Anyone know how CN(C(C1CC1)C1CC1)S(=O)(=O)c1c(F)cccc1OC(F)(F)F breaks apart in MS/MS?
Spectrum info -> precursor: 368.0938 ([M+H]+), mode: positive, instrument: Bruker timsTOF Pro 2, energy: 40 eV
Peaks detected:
              peak_mz RelativeIntensity [%]
               95.085                    25
              110.016                    53
              110.097                    29
              113.019                    38
              124.111                    24
              129.015                   100
              176.984                    61
              242.975                    97
Collision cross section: 166.7
